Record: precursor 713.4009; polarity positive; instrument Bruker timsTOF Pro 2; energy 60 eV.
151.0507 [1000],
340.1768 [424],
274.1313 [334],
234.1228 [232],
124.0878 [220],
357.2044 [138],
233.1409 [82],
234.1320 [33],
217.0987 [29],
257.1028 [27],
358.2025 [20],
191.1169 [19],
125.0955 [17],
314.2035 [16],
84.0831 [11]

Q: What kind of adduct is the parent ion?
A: [2M+H]+
Q: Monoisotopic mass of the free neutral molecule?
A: 356.1961
Q: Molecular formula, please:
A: C18H24N6O2
Q: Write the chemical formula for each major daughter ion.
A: 357.2044 C18H25N6O2+, 340.1768 C18H22N5O2+, 234.1228 C12H16N3O2+, 151.0507 C7H7N2O2+, 124.0878 C6H10N3+
Q: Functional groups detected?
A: amide; piperidine
Q: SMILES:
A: Cn1cc(C(N)=O)cc1C(=O)N1CCCCC1c1nnc2n1CCCC2
